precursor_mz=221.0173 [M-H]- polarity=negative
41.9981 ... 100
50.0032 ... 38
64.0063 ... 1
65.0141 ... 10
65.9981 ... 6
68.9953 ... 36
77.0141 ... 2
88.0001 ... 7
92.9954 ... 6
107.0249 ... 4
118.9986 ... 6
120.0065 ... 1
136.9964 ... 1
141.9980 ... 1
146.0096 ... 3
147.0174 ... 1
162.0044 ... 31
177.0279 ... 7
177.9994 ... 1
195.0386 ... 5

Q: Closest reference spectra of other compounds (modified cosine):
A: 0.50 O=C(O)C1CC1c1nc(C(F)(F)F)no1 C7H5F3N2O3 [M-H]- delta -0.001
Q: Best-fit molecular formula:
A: C7H5F3N2O3
Q: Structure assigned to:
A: 2-METHOXY-4-(TRIFLUOROMETHYL)PYRIMIDINE-5-CARBOXYLIC ACID
Q: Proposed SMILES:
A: O=C(O)c1cnc(OC)nc1C(F)(F)F
Q: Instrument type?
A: Orbitrap ID-X
Q: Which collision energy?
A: 60% (normalized)
